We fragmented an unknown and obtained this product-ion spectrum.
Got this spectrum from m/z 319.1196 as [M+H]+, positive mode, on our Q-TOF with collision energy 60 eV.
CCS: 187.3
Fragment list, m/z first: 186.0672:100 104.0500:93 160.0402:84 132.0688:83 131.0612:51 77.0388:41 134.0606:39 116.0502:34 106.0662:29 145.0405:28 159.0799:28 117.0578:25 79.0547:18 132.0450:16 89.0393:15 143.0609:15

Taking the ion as [M+H]+, the neutral mass is 319.1196 - 1.0073 = 318.1123 Da.
Taking C18H14N4O2 from the 59 candidates at 10 ppm (+2.0 ppm error, RDBE 14).
Interpreting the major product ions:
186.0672 C10H8N3O+, loss of C8H7NO
160.0402 C9H6NO2+, loss of C9H9N3
134.0606 C8H8NO+, loss of C10H7N3O
132.0688 C8H8N2+, loss of C10H7N2O2
131.0612 C8H7N2+, loss of C10H8N2O2
116.0502 C8H6N+, loss of C10H9N3O2
106.0662 C7H8N+, loss of C11H7N3O2
104.0500 C7H6N+, loss of C11H9N3O2
77.0388 C6H5+, loss of C12H10N4O2; phenyl
What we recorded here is N-[3-(1H-imidazol-1-yl)phenyl]-5-methylfuro[3,2-b]pyridine-2-carboxamide, with formula C18H14N4O2 and SMILES Cc1ccc2oc(C(=O)Nc3cccc(-n4ccnc4)c3)cc2n1.
